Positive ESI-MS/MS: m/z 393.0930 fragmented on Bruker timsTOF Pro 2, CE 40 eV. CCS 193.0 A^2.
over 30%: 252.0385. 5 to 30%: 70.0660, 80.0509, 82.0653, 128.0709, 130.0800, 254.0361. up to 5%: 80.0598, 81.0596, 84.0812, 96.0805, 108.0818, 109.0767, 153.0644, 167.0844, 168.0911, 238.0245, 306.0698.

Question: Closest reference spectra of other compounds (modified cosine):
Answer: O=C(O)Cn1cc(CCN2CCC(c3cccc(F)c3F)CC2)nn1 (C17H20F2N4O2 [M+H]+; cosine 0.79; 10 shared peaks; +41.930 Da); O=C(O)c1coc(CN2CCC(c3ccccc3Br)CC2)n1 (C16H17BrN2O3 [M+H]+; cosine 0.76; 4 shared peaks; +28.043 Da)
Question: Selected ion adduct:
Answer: [M+H]+
Question: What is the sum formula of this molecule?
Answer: C17H21BrN4O2
Question: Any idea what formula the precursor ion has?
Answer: C17H22BrN4O2+
Question: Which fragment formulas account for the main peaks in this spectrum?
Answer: 252.0385 C12H15BrN+, 108.0818 C7H10N+, 84.0812 C5H10N+, 82.0653 C5H8N+, 80.0509 C5H6N+, 70.0660 C4H8N+
Question: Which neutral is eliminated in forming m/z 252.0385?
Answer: C5H7N3O2
Question: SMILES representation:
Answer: O=C(O)Cn1cc(CCN2CCC(c3cccc(Br)c3)CC2)nn1
